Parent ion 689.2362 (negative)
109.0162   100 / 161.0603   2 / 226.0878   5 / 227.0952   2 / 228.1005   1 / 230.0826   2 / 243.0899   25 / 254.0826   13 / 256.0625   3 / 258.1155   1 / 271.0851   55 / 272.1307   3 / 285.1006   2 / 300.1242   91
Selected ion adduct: [2M-H]-. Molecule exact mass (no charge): 345.1212. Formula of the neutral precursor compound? C18H19NO6. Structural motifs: carboxylic acid, amide, benzene ring, furan. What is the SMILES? CCOc1cc2c(cc1CNC(=O)c1ccc(C(=O)O)o1)OC(C)C2. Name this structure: 5-{[(5-ethoxy-2-methyl-2,3-dihydro-1-benzofuran-6-yl)methyl]carbamoyl}furan-2-carboxylic acid. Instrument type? Bruker timsTOF Pro 2. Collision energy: 60 eV. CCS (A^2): 245.8.
